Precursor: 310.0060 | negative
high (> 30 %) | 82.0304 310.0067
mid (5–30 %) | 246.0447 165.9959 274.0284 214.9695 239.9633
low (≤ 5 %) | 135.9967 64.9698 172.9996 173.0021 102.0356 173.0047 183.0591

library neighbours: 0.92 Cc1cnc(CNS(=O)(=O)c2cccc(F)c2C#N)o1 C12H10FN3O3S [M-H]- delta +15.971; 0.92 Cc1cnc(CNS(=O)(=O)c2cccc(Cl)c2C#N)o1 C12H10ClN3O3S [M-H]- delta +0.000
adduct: [M-H]-
candidate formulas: C12H10ClN3O3S (+0.4 ppm), C8H13Cl2F2NO5 (-2.0 ppm), C14H8ClF2NO3 (-9.0 ppm); 74 CHNOPSFCl formulas within 10 ppm
formula: C12H10ClN3O3S
smiles: Clc1cc(C#N)ccc1S(=O)(=O)NCc1ncc(C)o1
instrument: Bruker timsTOF Pro 2
collision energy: stepped 20/40/60 eV
ccs: 161.5
